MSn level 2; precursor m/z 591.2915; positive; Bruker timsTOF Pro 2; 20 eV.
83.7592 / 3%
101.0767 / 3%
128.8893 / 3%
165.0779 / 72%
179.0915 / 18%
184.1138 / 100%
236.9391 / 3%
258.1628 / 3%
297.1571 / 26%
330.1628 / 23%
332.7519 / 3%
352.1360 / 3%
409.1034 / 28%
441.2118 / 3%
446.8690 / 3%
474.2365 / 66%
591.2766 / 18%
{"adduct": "[2M+H]+", "neutral_mass": "295.1433", "formula": "C16H17N5O", "smiles": "O=C(c1c[nH]nn1)N1CCCCC1c1cc2ccccc2[nH]1"}
